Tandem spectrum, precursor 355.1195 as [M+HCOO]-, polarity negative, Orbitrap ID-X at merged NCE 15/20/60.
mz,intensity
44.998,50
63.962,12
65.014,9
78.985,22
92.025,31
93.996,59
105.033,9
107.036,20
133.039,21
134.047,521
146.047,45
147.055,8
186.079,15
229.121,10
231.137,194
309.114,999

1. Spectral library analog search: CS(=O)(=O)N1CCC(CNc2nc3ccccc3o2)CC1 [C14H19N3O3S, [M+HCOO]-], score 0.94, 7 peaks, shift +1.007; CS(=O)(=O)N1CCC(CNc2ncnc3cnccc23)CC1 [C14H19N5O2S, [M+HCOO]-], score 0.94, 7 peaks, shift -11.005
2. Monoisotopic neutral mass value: 310.1212
3. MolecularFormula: C12H18N6O2S
4. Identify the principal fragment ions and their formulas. 309.114 C12H17N6O2S-; 231.137 C11H15N6-; 146.047 C6H4N5-; 134.047 C5H4N5-; 93.996 CH4NO2S-
5. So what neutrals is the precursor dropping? CH2O2 (formic acid from the adduct) to 309.114
6. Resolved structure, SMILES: CS(=O)(=O)N1CCC(CNc2ncnc3[nH]ncc23)CC1
7. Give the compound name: N-[(1-methanesulfonylpiperidin-4-yl)methyl]-1H-pyrazolo[3,4-d]pyrimidin-4-amine
